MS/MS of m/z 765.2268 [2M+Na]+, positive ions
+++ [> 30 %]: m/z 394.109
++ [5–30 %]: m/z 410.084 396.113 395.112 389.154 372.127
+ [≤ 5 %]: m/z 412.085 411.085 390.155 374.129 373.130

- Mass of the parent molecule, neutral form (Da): 371.1191
- Formula: C20H21NO4S
- Fragmentation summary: 394.109 C20H21NNaO4S+
- Which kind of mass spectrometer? Bruker timsTOF Pro 2
- Collision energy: 20/40/60 eV combined
- Collision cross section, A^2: 267.7
